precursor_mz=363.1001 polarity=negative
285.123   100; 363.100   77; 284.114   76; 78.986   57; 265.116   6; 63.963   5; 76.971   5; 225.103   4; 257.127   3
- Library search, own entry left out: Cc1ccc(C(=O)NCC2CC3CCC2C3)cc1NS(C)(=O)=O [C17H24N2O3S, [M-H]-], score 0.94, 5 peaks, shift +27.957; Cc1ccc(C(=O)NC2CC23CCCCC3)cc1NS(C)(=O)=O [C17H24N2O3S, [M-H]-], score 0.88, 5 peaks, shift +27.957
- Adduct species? [M-H]-
- Formula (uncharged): C15H19F3N2O3S
- Parent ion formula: C15H18F3N2O3S-
- Fragment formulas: 285.123 C14H16F3N2O-; 284.114 C14H15F3N2O-; 265.116 C14H15F2N2O-; 78.986 CH3O2S-; 63.963 O2S-
- Annotated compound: N-{2-methyl-5-[4-(trifluoromethyl)piperidine-1-carbonyl]phenyl}methanesulfonamide
- Output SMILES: Cc1ccc(C(=O)N2CCC(C(F)(F)F)CC2)cc1NS(C)(=O)=O
- MS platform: Bruker timsTOF Pro 2
- Energy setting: 40 eV
- Collision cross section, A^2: 181.8
